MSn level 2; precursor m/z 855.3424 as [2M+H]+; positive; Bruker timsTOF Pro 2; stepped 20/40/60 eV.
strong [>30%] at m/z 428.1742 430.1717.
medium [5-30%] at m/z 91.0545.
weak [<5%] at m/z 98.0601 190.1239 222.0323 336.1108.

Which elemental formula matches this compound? C23H26ClN3O3
Enter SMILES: O=C(NCC1CN(Cc2ccccc2)CCO1)c1ccc(Cl)c(N2CCCC2=O)c1
